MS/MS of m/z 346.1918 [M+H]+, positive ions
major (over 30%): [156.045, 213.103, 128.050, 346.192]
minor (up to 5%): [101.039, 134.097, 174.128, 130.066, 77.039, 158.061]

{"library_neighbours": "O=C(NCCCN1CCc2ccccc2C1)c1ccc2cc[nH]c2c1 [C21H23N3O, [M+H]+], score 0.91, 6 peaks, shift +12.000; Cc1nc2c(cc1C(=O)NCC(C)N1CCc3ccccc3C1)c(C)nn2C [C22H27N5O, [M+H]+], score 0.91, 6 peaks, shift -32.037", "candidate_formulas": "C22H23N3O (+1.2 ppm), C20H28NO2P (-3.6 ppm), C21H28ClNO (-4.1 ppm), C14H27F4N3S (-4.8 ppm), C15H20FN9 (+5.7 ppm); 36 CHNOPSFCl formulas within 10 ppm", "formula": "C22H23N3O", "smiles": "CC(CNC(=O)c1cccc2ncccc12)N1CCc2ccccc2C1", "name": "N-[2-(1,2,3,4-tetrahydroisoquinolin-2-yl)propyl]quinoline-5-carboxamide", "instrument": "Bruker timsTOF Pro 2", "collision_energy": "stepped 20/40/60 eV", "ccs": "186.2"}
